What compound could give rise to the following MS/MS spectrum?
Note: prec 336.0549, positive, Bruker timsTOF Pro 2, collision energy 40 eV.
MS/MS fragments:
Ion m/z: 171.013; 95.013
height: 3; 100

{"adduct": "[M+H]+", "neutral_mass": "335.0473", "precursor_ion": "C15H12ClFN3O3+", "fragments": "95.013 C5H3O2+", "formula": "C15H11ClFN3O3", "rdbe": "11", "groups": "amide, benzene ring, furan, aryl fluoride, aryl chloride", "smiles": "CC(NC(=O)c1ccoc1)c1nc(-c2cccc(Cl)c2F)no1"}
